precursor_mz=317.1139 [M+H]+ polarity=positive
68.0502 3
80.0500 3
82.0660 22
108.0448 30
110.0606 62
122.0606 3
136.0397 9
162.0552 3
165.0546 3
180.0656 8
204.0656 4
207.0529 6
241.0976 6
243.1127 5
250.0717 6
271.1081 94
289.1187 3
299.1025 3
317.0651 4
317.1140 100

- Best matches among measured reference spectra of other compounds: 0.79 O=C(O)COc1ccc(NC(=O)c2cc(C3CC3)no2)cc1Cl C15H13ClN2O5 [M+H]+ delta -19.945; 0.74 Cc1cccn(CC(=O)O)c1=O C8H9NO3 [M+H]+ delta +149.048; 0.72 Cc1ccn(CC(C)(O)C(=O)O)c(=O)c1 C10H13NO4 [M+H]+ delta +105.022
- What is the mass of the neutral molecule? 316.1059
- what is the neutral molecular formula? C16H16N2O5
- What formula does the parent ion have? C16H17N2O5+
- Which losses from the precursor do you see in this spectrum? CH2O2 (formic acid (or H2O + CO)) to 271.1081
- What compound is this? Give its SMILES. Cc1cc(OCC(=O)O)ccc1NC(=O)c1cc(C2CC2)no1
- Identify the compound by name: 2-[4-(3-cyclopropyl-1,2-oxazole-5-amido)-3-methylphenoxy]acetic acid
- Instrument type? Bruker timsTOF Pro 2
- Collision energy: 20 eV
- CCS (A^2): 181.8
